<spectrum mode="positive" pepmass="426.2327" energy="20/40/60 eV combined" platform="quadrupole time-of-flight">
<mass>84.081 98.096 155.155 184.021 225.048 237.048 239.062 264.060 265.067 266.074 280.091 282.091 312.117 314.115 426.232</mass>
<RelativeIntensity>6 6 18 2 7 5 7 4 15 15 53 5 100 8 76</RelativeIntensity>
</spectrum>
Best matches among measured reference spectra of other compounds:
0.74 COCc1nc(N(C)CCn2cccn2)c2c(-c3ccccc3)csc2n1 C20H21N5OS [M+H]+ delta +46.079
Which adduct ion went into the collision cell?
[M+H]+
Formula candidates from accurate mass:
C15H33ClFN9S (+0.5 ppm), C23H31N5OS (+1.2 ppm), C22H33ClFN3O2 (+2.1 ppm), C12H28F5N9O2 (-7.5 ppm), C13H32F4N7O2P (-8.7 ppm); 74 CHNOPSFCl formulas within 10 ppm
MolecularFormula:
C23H31N5OS
Write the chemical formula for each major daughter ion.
312.117 C17H18N3OS+, 280.091 C16H14N3S+, 266.074 C15H12N3S+, 225.048 C13H9N2S+, 155.155 C9H19N2+
What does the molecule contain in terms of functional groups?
methoxy, tertiary amine, benzene ring, piperazine, thiophene, pyrimidine
Structure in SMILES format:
CCN1CCN(C(C)CNc2nc(COC)nc3scc(-c4ccccc4)c23)CC1
Molecule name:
N-[2-(4-ethylpiperazin-1-yl)propyl]-2-(methoxymethyl)-5-phenylthieno[2,3-d]pyrimidin-4-amine
